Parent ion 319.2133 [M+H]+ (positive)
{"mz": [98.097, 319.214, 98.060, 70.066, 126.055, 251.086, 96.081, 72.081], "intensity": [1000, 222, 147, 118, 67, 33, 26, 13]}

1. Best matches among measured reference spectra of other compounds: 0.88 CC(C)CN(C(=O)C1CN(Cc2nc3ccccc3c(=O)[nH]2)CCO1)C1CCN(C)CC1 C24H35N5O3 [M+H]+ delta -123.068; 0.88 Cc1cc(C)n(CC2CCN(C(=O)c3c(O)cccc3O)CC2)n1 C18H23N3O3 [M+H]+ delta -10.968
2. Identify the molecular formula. C17H26N4O2
3. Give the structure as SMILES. CN1CCCC(N2CCN(C(=O)c3ocnc3C3CC3)CC2)C1
4. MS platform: Bruker timsTOF Pro 2
5. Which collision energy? stepped 20/40/60 eV
6. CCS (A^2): 171.8
